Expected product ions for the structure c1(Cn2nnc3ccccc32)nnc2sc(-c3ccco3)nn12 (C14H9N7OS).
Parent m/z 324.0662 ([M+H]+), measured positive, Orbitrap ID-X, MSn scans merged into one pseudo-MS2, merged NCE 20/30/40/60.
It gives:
324.066 13 C14H10N7OS+
206.026 51 C8H6N4OS+
205.018 100 C8H5N4OS+
203.039 16
119.060 15
110.990 20
108.032 41
83.990 97
